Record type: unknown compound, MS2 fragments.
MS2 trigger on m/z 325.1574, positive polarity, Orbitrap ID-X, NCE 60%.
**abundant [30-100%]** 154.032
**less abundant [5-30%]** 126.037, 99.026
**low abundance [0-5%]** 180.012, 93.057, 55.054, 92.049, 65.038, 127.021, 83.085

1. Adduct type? [M+H]+
2. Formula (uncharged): C16H24N2O3S
3. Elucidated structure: CCOC(=O)c1c(NC(=O)NC2CCCCC2)sc(C)c1C
4. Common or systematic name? ethyl 2-{[(cyclohexylamino)carbonyl]amino}-4,5-dimethyl-3-thiophenecarboxylate
